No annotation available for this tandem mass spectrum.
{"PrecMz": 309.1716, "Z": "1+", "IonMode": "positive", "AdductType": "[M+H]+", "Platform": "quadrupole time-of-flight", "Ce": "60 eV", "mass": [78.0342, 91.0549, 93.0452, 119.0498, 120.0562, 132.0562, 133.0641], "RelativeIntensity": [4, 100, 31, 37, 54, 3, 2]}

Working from [M+H]+: M = 309.1716 - 1.0073 = 308.1643 Da.
Accurate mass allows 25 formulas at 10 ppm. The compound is C18H20N4O (+2.0 ppm, 11 rings plus double bonds).
Explaining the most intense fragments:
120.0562 C6H6N3+, loss of C12H15NO
119.0498 C8H7O+, loss of C10H14N4
91.0549 C7H7+, loss of C11H14N4O
78.0342 C5H4N+, loss of C13H17N3O
Proposed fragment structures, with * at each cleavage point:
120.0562 *c1nnc2ccccn12
119.0498 *C(=O)c1ccccc1C
91.0549 *c1ccccc1C
The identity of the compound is CCCC(NC(=O)c1ccccc1C)c1nnc2ccccn12, formula C18H20N4O.
